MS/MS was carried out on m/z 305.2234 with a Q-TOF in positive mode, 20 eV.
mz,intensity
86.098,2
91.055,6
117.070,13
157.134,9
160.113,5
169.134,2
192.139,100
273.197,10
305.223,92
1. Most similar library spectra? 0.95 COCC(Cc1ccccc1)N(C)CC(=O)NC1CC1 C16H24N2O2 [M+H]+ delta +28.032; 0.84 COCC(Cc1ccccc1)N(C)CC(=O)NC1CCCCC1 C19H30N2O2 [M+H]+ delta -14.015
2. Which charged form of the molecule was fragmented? [M+H]+
3. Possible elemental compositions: C16H33O3P (-2.0 ppm), C18H28N2O2 (+3.4 ppm), C15H32N2O2S (-7.6 ppm), C23H28 (-9.8 ppm); 10 CHNOPSFCl formulas within 10 ppm
4. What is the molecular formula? C18H28N2O2
5. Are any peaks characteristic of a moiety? 91.055 = benzyl/tropylium
6. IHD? 6
7. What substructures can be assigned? amide; methoxy; tertiary amine; benzene ring
8. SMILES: C(=O)(CN(C)C(COC)Cc1ccccc1)NC1CCCC1
